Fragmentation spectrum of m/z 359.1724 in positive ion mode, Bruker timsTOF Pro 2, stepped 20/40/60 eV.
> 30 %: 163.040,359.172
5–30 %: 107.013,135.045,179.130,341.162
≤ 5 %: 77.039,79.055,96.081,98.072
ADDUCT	[M+H]+
FORMULA	C18H22N4O4
SMILES	Cn1cnnc1CC1(O)CCCN(C(=O)c2ccc3c(c2)OCCO3)C1
NAME	1-(2,3-dihydro-1,4-benzodioxine-6-carbonyl)-3-[(4-methyl-4H-1,2,4-triazol-3-yl)methyl]piperidin-3-ol
